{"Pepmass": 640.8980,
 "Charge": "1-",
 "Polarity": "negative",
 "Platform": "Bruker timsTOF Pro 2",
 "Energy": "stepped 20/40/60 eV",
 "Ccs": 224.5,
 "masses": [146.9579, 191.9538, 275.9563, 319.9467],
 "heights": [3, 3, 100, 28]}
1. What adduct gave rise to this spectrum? [2M-H]-
2. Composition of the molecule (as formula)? C10H8ClNO5S2
3. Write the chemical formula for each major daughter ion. 275.9563 C9H7ClNO3S2-, 146.9579 C4H3O2S2-
4. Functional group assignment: carboxylic acid; sulfonamide; furan; thiophene; aryl chloride
5. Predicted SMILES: O=C(O)c1cc(S(=O)(=O)NCc2ccc(Cl)o2)cs1
